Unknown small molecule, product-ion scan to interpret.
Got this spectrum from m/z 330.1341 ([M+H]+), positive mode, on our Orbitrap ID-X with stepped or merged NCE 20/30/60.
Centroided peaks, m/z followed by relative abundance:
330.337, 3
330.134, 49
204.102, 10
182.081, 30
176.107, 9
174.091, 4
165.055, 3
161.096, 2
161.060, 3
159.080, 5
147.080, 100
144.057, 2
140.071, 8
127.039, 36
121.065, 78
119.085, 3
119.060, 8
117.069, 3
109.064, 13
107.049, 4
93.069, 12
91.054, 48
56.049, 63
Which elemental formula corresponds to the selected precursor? C18H20NO5+. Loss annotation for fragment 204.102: C6H6O3. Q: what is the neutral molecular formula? C18H19NO5. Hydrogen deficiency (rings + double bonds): 10. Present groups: amide, methoxy, benzene ring. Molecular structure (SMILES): COc1ccccc1CC(=O)N1CC(Oc2cc(C)oc(=O)c2)C1.
